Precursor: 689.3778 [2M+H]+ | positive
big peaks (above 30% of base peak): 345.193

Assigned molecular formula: C18H24N4O3. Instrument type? Bruker timsTOF Pro 2. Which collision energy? 20 eV. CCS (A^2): 260.6.
